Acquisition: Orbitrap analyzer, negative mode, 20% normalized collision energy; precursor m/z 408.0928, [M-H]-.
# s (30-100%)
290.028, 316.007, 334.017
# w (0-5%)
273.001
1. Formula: C18H24BrN3O3
2. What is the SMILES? CC(C)(C)OC(=O)N1C2CCC(C2)C1C(=O)Nc1ccc(Br)cc1N
